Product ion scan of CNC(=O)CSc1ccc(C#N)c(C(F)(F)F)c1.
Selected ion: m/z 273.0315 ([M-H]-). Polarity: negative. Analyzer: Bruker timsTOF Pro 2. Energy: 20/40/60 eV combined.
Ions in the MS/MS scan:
130.010 38 C8HFN-
150.016 109 C8H2F2N-
155.991 36 C9H2NS-
170.022 463 C8H3F3N-
175.998 51 C9H3FNS-
193.988 85 C9H2F2NS-
196.004 91 C9H4F2NS-
201.995 43 C8H3F3NS-
213.994 163 C9H3F3NS-
215.002 70 C9H4F3NS-
216.010 999 C9H5F3NS-
241.989 66 C10H3F3NOS-
273.031 33 C11H8F3N2OS-
CCS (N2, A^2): 165.8
